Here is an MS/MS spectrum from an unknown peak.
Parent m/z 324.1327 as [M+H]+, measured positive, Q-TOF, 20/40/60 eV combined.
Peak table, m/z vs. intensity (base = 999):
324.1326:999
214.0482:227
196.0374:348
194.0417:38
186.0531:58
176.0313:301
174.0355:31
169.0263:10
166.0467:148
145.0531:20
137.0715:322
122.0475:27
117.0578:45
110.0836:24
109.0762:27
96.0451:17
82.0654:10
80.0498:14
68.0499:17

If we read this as [M+H]+, the neutral should be 324.1327 - 1.0073 = 323.1254 Da.
Elemental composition C16H16F3N3O (+2.7 ppm, RDBE 9), picked from 43 formulas within 10 ppm.
Main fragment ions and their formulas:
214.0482 C10H7F3NO+, loss of C6H10N2
196.0374 C10H5F3N+, loss of C6H12N2O
186.0531 C9H7F3N+, loss of C7H10N2O
166.0467 C9H6F2N+, loss of C7H11FN2O
137.0715 C7H9N2O+, loss of C9H8F3N
For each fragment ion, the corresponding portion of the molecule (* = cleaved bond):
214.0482 *C(=O)N1CCc2c1cccc2C(F)(F)F
186.0531 *N1CCc2c1cccc2C(F)(F)F
137.0715 *C(=O)c1c(C)nn(C)c1C
Verdict: Cc1nn(C)c(C)c1C(=O)N1CCc2c1cccc2C(F)(F)F (formula C16H16F3N3O).
